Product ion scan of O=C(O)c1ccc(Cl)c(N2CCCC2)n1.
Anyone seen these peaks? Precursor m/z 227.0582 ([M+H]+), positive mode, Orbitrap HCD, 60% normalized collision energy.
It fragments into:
mz,intensity
91.054,34
118.065,78
119.073,42
128.049,48
145.076,100
146.084,30
154.042,32
181.053,35
